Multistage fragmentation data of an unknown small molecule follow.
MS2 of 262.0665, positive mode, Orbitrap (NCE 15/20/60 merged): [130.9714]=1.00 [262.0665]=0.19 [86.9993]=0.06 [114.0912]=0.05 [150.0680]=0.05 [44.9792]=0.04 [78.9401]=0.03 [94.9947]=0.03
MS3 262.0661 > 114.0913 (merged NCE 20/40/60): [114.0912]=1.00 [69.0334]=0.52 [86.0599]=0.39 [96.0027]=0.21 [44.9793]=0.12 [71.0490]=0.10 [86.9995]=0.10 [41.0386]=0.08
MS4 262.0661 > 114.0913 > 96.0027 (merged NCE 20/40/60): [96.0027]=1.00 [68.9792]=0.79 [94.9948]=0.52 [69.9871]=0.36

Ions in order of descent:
C11H17ClNO2S+ -(C5H5ClOS)-> C6H12NO+
Ion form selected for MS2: [M+H]+
Top-ranked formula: C11H16ClNO2S
Give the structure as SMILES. CCN(CCCC(=O)O)Cc1ccc(Cl)s1
